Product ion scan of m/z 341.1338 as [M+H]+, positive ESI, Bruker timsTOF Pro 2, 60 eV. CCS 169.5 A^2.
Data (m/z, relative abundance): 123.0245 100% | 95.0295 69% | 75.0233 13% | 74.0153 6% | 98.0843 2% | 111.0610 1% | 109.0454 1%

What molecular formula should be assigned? C16H21FN2O3S
Annotation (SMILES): CC1(S(=O)(=O)N2CCCN(C(=O)c3ccccc3F)CC2)CC1
